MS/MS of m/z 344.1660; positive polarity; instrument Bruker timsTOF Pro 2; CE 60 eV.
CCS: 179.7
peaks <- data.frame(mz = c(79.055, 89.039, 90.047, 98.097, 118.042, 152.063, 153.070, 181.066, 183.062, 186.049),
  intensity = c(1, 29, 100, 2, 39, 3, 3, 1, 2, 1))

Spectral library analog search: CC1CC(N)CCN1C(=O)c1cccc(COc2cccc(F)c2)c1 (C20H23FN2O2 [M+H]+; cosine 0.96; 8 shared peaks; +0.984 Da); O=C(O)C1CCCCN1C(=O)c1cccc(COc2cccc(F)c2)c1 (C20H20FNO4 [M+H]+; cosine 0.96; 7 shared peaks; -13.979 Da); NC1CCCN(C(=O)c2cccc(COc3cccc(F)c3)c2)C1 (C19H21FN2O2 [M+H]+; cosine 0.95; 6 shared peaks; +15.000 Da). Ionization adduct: [M+H]+. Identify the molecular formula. C20H22FNO3. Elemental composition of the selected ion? C20H23FNO3+. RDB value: 10. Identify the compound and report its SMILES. CC1(CO)CCCN1C(=O)c1cccc(COc2cccc(F)c2)c1. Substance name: (1-{3-[(3-fluorophenoxy)methyl]benzoyl}-2-methylpyrrolidin-2-yl)methanol.
